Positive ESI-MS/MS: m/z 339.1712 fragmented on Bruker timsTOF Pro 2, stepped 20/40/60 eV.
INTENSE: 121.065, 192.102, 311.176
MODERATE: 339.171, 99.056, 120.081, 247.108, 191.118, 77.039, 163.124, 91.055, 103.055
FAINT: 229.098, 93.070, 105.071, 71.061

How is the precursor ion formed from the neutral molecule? [M+H]+. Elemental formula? C20H22N2O3. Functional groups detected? amide, lactam, phenol, benzene ring, piperazine. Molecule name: 4-[2-(3-hydroxy-4-methylphenyl)acetyl]-3-(3-methylphenyl)piperazin-2-one. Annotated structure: Cc1cccc(C2C(=O)NCCN2C(=O)Cc2ccc(C)c(O)c2)c1.
